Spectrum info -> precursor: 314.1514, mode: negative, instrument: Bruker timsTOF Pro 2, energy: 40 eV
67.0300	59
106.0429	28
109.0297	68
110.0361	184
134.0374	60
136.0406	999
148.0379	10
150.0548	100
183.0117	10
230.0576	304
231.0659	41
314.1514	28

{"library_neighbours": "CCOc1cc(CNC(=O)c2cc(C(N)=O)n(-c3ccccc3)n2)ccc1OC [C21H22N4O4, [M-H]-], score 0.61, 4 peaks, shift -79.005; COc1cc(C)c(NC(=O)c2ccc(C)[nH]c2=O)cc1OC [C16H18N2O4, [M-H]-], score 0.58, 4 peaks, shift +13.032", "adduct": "[M-H]-", "formula": "C17H21N3O3", "fragments": "230.0576 C11H8N3O3-, 150.0548 C8H8NO2-, 110.0361 C4H4N3O-", "groups": "amide; methoxy; benzene ring; pyrazole", "smiles": "COc1ccc(CNC(=O)c2cn[nH]c2)cc1OC1CCCC1", "name": "N-{[3-(cyclopentyloxy)-4-methoxyphenyl]methyl}-1H-pyrazole-4-carboxamide"}
